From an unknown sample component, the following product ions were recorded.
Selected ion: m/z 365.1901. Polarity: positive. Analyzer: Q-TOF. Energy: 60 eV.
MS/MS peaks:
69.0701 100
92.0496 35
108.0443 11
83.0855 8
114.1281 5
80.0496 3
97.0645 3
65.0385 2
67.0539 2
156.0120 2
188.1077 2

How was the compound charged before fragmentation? [M+H]+
Which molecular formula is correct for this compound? C19H28N2O3S
Suggested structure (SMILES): N(C(=O)C1CCCC1)c1ccccc1S(=O)(=O)N(C)C1CCCCC1
Identify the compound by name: N-{2-[cyclohexyl(methyl)sulfamoyl]phenyl}cyclopentanecarboxamide
